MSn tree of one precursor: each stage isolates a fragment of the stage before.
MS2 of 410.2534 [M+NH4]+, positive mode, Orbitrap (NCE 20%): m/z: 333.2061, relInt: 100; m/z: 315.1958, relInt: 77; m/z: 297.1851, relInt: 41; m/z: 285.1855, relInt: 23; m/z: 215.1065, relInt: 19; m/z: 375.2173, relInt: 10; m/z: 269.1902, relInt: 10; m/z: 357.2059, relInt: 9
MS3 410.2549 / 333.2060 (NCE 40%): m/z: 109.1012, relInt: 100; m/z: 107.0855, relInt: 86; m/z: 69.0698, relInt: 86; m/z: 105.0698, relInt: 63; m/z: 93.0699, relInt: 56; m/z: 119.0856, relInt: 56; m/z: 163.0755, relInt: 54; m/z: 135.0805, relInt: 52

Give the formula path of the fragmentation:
C22H36NO6+, minus C2H7NO2 gives C20H29O4+
Question: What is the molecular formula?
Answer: C22H32O6
Question: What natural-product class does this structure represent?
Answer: Terpenoids / Diterpenoids / Labdane diterpenoids
Question: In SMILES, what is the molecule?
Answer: CC1(C)CCCC2(C)C(CCC(=CC(=O)O)COC(C)=O)C(C=O)=CC(O)C12
Question: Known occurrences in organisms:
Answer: Acritopappus confertus
